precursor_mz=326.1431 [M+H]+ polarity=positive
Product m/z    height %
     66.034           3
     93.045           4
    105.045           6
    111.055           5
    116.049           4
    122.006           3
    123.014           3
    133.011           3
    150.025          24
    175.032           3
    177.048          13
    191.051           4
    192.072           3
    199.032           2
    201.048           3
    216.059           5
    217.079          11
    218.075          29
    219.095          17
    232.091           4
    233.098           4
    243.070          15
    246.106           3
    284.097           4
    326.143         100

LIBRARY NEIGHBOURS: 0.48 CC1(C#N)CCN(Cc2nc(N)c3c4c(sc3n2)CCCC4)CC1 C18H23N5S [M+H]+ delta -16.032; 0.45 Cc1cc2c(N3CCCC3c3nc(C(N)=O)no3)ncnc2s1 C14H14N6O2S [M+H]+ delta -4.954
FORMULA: C17H19N5S
PRECURSOR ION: C17H20N5S+
FRAGMENTS: 284.097 C14H14N5S+; 219.095 C12H15N2S+; 218.075 C11H12N3S+; 217.079 C12H13N2S+; 216.059 C11H10N3S+; 191.051 C9H9N3S+; 177.048 C9H9N2S+; 150.025 C7H6N2S+
GROUPS: thiophene; pyrimidine
SMILES: Cc1nc(NCc2cnccn2)c2c3c(sc2n1)CC(C)CC3
INSTRUMENT: Orbitrap ID-X, MSn scans merged into one pseudo-MS2
COLLISION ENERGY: merged NCE 20/40/60
